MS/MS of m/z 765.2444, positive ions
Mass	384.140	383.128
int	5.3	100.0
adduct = [2M+H]+
formula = C20H19ClN4O2
instrument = Bruker timsTOF Pro 2
collision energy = 20 eV
ccs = 271.8
